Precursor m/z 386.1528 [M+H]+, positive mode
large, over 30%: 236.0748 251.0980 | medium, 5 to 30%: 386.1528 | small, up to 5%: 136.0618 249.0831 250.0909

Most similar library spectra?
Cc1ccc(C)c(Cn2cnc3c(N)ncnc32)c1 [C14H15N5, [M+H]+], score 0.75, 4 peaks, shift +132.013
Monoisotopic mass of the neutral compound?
385.1451
Formula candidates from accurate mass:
C21H16FN7 (+1.0 ppm), C13H20FN9O2S (+2.7 ppm), C15H18F3N7O2 (-4.9 ppm); 54 CHNOPSFCl formulas within 5 ppm
So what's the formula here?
C21H16FN7
Which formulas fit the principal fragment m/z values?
251.0980 C16H12FN2+, 236.0748 C15H9FN2+
What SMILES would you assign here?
CC(Nc1ncnc2nc[nH]c12)c1cc2ccc(F)cc2nc1-c1ccccn1
MS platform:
Orbitrap ID-X
CE:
stepped or merged NCE 20/30/60
